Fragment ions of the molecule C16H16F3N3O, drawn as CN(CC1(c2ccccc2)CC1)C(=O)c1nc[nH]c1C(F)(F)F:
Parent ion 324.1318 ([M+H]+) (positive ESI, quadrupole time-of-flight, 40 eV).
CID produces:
(91.055, 715)
(103.055, 547)
(116.062, 149)
(129.070, 136)
(131.086, 594)
(163.012, 999)
(174.048, 161)
(176.043, 210)
